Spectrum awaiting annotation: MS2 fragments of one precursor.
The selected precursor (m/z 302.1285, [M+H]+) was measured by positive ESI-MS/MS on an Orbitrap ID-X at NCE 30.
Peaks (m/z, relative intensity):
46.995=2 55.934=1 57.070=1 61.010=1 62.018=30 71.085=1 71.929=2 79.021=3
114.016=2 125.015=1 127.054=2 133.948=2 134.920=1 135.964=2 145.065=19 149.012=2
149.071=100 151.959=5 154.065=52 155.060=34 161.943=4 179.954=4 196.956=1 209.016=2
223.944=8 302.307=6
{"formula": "C19H15N3O", "smiles": "Cc1cc(C)n(N=Cc2ccc3ccccc3c2)c(=O)c1C#N"}
